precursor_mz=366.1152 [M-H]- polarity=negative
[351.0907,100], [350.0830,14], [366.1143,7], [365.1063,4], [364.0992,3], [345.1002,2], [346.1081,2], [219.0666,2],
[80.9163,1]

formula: C22H14FN5
fragments: 351.0907 C21H10FN5-; 350.0830 C21H9FN5-
smiles: Cc1[nH]c2ccc(F)cc2c1-c1nc2c3cccnc3c3ncccc3c2[nH]1
instrument: Orbitrap ID-X
collision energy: NCE 60
